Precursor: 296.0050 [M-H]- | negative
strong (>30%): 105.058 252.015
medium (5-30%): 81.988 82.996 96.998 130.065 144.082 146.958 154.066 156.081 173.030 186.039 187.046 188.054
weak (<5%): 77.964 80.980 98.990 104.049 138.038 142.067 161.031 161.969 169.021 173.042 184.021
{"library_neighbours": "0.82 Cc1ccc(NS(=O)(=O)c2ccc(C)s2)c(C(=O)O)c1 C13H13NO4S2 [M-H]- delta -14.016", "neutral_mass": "297.0129", "candidate_formulas": "C8H7F3N3O4P (-1.2 ppm), C12H11NO4S2 (-2.3 ppm), C8H12Cl2F3NO3 (-7.9 ppm), C13H9F2NOS2 (+9.8 ppm); 54 CHNOPSFCl formulas within 10 ppm", "formula": "C12H11NO4S2", "fragments": "252.015 C11H10NO2S2-, 169.021 C7H7NO2S-, 146.958 C4H3O2S2-, 82.996 C4H3S-, 81.988 C4H2S-", "rdbe": "8", "name": "2-methyl-6-(thiophene-3-sulfonamido)benzoic acid", "smiles": "Cc1cccc(NS(=O)(=O)c2ccsc2)c1C(=O)O", "instrument": "Bruker timsTOF Pro 2", "collision_energy": "40 eV", "ccs": "167.4"}
